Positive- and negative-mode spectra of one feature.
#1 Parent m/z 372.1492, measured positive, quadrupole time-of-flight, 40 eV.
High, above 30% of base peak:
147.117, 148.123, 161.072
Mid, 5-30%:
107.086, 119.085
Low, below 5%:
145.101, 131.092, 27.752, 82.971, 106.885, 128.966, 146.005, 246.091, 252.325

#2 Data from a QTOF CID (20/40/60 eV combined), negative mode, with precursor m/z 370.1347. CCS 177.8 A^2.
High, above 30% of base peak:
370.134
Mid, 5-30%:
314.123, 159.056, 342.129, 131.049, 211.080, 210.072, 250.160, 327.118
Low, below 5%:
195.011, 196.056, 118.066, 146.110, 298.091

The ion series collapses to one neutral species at 371.1419 from 372.1492 as [M+H]+, 371.1420 from 370.1347 as [M-H]-.
- Composition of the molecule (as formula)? C18H21N5O2S
- Main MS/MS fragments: from the [M-H]- precursor, 211.080 C11H15O2S-
- Structure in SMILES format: Cc1c(C)c(C)c(S(=O)(=O)Nc2cccc(-c3nnn[nH]3)c2)c(C)c1C
